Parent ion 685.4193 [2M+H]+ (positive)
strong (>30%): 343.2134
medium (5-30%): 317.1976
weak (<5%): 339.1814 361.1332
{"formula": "C19H26N4O2", "precursor_ion": "C38H53N8O4+", "smiles": "C1(c2nnc(CNC(=O)C(C)(O)CCc3ccccc3)n2C)CCC1", "instrument": "Bruker timsTOF Pro 2", "collision_energy": "20 eV", "ccs": "256.4"}
